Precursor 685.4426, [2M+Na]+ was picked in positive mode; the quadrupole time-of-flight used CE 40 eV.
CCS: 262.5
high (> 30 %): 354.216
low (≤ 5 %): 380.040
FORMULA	C19H29N3O2
FRAGMENTS	354.216 C19H29N3NaO2+
